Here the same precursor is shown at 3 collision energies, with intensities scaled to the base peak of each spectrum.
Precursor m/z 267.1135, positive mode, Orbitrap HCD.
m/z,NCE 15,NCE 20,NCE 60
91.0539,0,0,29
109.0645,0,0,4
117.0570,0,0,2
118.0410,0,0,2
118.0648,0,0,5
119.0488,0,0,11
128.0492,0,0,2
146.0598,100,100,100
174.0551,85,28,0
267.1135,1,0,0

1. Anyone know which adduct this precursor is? [M+H]+
2. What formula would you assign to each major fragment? 174.0551 C10H8NO2+; 146.0598 C9H8NO+; 119.0488 C8H7O+; 91.0539 C7H7+
3. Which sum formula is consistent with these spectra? C16H14N2O2
4. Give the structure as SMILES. O=C(CN1Cc2ccccc2C1=O)Nc1ccccc1
